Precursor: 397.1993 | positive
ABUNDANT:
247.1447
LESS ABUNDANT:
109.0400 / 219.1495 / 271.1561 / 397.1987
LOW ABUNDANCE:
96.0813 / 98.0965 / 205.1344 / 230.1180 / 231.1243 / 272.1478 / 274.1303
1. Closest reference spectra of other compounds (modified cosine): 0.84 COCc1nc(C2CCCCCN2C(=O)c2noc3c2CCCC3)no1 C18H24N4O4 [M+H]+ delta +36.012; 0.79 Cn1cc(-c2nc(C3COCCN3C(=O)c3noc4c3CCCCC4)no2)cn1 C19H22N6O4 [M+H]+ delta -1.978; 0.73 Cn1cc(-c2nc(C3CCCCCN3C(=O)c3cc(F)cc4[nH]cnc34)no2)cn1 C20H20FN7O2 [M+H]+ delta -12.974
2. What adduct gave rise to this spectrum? [M+H]+
3. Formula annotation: C20H24N6O3
4. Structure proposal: Cn1cc(-c2nc(C3CCCCCN3C(=O)c3noc4c3CCCC4)no2)cn1
5. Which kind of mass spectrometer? Bruker timsTOF Pro 2
6. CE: 20 eV
7. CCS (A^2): 197.4
